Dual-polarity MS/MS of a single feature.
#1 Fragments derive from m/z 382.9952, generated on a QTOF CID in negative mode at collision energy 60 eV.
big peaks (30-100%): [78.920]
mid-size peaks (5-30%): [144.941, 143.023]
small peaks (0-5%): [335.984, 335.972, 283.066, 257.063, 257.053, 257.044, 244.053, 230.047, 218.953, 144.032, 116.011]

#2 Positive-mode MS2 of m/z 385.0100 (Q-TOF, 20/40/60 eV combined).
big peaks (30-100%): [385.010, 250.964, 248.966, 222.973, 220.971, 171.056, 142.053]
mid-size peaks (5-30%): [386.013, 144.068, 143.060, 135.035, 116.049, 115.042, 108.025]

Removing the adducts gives 384.0025 from 382.9952 as [M-H]-; 384.0027 from 385.0100 as [M+H]+.
FORMULA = C17H10BrFN4O
FRAGMENTS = from the [M-H]- precursor, 144.941 C3H2BrN2-, 143.023 C8H3N2O-, 78.920 Br-
NAME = 3-(4-bromo-1H-pyrazol-1-yl)-N-(4-cyano-2-fluorophenyl)benzamide
SMILES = c1ccc(C(=O)Nc2ccc(C#N)cc2F)cc1-n1cc(Br)cn1
